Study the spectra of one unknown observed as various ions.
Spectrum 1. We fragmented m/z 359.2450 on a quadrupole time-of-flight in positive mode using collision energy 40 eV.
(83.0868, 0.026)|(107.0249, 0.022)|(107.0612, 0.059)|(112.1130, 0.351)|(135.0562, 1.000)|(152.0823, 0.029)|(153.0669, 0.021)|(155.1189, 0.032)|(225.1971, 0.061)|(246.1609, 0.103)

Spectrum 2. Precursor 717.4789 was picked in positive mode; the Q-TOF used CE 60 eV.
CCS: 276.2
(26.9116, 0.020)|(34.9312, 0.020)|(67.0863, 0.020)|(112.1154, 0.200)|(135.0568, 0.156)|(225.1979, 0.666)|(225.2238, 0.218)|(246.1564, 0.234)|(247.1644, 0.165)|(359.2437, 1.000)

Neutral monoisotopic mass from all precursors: 358.2377 from 359.2450 as [M+H]+, 358.2358 from 717.4789 as [2M+H]+.
Give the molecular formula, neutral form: C20H30N4O2
Which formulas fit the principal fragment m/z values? from the [2M+H]+ precursor, 359.2437 C20H31N4O2+; 225.1979 C13H25N2O+; 135.0568 C7H7N2O+
What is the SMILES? CC1(CC(=O)NC2CCN(C(=O)c3c[nH]c(C4CC4)n3)CC2(C)C)CC1
